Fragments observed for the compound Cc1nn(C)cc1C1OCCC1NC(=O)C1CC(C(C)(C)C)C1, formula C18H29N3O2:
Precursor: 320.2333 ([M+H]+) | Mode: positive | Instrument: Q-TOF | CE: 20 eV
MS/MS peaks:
69.070 <3> [C5H9+]
86.060 <3> [C4H8NO+]
111.117 <4> [C8H15+]
164.119 <22> [C9H14N3+]
165.103 <3> [C9H13N2O+]
182.130 <100> [C9H16N3O+]
224.165 <36> [C13H22NO2+]
320.234 <51> [C18H30N3O2+]
Collision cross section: 189.1
